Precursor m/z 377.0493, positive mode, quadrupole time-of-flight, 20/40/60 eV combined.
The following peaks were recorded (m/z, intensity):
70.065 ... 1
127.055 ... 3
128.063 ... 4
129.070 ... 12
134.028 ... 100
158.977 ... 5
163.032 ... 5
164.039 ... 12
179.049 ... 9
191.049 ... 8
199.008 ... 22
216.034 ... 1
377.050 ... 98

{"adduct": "[M+H]+", "formula": "C15H18Cl2N2O3S", "smiles": "O=C(CN1CCCS1(=O)=O)N1CCCC1c1ccc(Cl)c(Cl)c1", "name": "2-{2-[2-(3,4-dichlorophenyl)pyrrolidin-1-yl]-2-oxoethyl}-1lambda6,2-thiazolidine-1,1-dione"}
